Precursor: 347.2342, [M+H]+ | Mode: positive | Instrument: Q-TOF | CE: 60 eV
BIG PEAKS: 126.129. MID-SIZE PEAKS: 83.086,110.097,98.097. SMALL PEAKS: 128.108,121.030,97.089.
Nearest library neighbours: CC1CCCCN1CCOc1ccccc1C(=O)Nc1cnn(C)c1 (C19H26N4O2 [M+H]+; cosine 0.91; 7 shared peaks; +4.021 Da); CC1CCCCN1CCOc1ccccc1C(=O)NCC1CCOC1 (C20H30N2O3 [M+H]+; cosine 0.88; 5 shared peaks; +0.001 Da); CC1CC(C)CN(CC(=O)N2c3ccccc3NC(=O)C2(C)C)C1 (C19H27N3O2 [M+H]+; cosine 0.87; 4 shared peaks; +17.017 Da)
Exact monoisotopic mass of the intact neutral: 346.2256
Neutral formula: C20H30N2O3
Structure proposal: CC1CCCCN1CCOc1ccccc1C(=O)N1CCCC(O)C1
Name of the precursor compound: 1-{2-[2-(2-methylpiperidin-1-yl)ethoxy]benzoyl}piperidin-3-ol
